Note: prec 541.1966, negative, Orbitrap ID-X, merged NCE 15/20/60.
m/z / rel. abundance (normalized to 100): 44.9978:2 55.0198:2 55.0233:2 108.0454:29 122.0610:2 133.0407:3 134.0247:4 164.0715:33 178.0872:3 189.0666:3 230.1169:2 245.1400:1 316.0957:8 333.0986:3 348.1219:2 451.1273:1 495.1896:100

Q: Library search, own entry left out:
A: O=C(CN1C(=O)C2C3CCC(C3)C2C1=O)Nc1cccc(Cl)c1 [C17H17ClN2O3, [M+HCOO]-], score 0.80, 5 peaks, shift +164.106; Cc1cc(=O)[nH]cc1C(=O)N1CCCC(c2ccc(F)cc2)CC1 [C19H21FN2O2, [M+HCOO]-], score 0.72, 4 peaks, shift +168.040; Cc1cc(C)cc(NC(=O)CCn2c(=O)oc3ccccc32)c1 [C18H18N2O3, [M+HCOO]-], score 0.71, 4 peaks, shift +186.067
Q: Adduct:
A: [M+HCOO]-
Q: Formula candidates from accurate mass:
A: C25H29ClN6O3 (-1.1 ppm), C24H26F2N8S (+3.0 ppm), C16H36ClF2N6O3PS (+4.1 ppm); 165 CHNOPSFCl formulas within 5 ppm
Q: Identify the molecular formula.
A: C25H29ClN6O3
Q: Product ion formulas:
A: 495.1896 C25H28ClN6O3-, 164.0715 C9H10NO2-, 134.0247 C7H4NO2-, 133.0407 C7H5N2O-, 108.0454 C6H6NO-
Q: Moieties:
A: amide; methoxy; tertiary amine; aniline nitrogen; benzene ring; piperazine; pyrimidine
Q: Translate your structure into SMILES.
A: CCC(=O)Nc1cccc(Oc2nc(Nc3ccc(N4CCN(C)CC4)cc3OC)ncc2Cl)c1
